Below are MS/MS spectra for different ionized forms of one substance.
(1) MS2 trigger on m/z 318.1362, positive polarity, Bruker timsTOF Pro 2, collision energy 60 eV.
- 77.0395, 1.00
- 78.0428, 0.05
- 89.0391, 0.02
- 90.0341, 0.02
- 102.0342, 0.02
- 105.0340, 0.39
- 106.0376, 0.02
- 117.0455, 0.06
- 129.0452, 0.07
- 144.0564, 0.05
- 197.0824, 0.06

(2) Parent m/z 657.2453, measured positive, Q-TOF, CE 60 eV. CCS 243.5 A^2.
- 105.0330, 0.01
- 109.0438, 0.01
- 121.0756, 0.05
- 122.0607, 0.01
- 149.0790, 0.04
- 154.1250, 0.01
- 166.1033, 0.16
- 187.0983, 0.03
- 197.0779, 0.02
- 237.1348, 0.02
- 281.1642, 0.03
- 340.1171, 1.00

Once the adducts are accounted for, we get 317.1289 from 318.1362 as [M+H]+; 317.1280 from 657.2453 as [2M+Na]+.
Based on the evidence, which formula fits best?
C18H15N5O
Which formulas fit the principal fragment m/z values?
from the [2M+Na]+ precursor, 340.1171 C18H15N5NaO+
Molecular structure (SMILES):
CC(NC(=O)c1ccccc1)c1nc2c3ccccc3ncn2n1
